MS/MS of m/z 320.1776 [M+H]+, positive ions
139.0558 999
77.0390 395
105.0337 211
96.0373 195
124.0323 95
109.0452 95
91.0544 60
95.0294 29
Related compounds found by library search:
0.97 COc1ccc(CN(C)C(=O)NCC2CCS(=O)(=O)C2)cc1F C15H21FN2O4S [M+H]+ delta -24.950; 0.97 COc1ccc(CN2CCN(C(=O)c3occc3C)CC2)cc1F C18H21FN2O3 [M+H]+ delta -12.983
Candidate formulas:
C8H24F2N7O2P (+1.9 ppm), C17H22FN3O2 (+2.3 ppm), C12H22F5N3O (+6.3 ppm), C14H26FN3O2S (-8.3 ppm); 23 CHNOPSFCl formulas within 10 ppm
Formula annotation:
C17H22FN3O2
What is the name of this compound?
4-[(3-fluoro-4-methoxyphenyl)methyl]-2-[(4-methyl-1H-pyrazol-1-yl)methyl]morpholine
Give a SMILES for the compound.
COc1ccc(CN2CCOC(Cn3cc(C)cn3)C2)cc1F
Which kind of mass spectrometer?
Bruker timsTOF Pro 2
Which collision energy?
60 eV
CCS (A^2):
172.5
